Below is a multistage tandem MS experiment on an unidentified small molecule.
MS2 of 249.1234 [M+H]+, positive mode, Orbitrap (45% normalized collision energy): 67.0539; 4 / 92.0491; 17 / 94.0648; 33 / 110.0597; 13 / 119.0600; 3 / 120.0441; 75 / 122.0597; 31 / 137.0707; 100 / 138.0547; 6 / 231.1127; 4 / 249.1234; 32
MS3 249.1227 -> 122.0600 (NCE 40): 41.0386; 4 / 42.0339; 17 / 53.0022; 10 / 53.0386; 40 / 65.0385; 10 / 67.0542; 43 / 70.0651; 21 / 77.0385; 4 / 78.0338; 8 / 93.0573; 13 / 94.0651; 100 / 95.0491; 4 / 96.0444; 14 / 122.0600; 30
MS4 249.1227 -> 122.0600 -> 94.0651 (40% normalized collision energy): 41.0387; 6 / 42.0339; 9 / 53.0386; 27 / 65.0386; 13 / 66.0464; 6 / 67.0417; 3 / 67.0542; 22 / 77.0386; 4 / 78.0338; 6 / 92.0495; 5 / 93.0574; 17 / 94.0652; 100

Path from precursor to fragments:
C13H17N2O3+ -(C6H9NO2)-> C7H8NO+ -(CO)-> C6H8N+
Formula: C13H16N2O3
Smiles: Cc1ccc(C(=O)NC2CCC(C(=O)O)C2)cn1
